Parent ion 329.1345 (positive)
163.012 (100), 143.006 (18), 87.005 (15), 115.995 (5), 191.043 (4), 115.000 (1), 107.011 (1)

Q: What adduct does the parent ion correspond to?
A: [M+H]+
Q: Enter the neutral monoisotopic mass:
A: 328.1259
Q: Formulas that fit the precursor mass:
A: C10H25ClN6S2 (+0.5 ppm), C14H20N2O7 (+0.5 ppm), C13H15F3N6O (+3.9 ppm), C14H20F4O4 (-7.8 ppm); 59 CHNOPSFCl formulas within 10 ppm
Q: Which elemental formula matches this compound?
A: C13H15F3N6O
Q: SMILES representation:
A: C1CC1n1c(C)nnc1NC(=O)c1cn(CC)nc1C(F)(F)F
Q: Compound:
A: N-(4-cyclopropyl-5-methyl-4H-1,2,4-triazol-3-yl)-1-ethyl-3-(trifluoromethyl)-1H-pyrazole-4-carboxamide
Q: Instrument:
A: Bruker timsTOF Pro 2
Q: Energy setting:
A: 60 eV
